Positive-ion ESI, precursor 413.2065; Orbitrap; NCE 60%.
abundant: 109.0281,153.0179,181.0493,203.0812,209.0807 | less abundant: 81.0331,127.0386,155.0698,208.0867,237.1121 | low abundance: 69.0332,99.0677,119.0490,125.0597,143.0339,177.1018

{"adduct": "[M+H]+", "neutral_mass": "412.1998", "candidate_formulas": "C23H28N2O5 (-1.5 ppm), C17H34Cl2N4O3 (-3.8 ppm), C17H33ClN2O7 (+3.9 ppm), C19H35F2O3PS (-4.9 ppm); 48 CHNOPSFCl formulas within 5 ppm", "formula": "C23H28N2O5", "smiles": "CCOc1cc(C(=O)Nc2cccc(N3CCCC3=O)c2)cc(OCC)c1OCC"}
